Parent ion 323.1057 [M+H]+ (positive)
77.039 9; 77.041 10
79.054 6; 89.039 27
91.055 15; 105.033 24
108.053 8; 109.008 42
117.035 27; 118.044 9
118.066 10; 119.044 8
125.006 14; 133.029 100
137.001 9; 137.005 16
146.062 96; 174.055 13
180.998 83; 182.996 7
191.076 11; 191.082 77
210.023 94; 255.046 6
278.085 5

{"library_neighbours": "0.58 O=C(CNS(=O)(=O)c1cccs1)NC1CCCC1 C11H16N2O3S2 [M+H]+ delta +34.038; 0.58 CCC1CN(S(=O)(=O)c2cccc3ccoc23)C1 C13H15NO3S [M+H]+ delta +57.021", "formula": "C15H18N2O4S", "fragments": "210.023 C9H8NO3S+, 117.035 C8H5O+, 89.039 C7H5+", "diagnostic_ions": "77.039 = phenyl", "smiles": "c1cccc2oc(S(=O)(=O)N(CC(N)=O)C3CCCC3)cc12", "instrument": "Bruker timsTOF Pro 2", "collision_energy": "stepped 20/40/60 eV", "ccs": "252.1"}
